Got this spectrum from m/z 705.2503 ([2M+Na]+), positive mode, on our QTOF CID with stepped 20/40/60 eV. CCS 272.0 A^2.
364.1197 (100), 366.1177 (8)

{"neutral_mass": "341.1297", "formula": "C16H23NO5S", "rdbe": "6"}
